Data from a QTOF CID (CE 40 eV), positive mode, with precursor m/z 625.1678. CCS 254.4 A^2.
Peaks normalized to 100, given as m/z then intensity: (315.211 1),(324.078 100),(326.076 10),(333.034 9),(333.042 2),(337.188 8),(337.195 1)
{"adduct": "[2M+Na]+", "formula": "C15H15N3O2S", "fragments": "324.078 C15H15N3NaO2S+"}
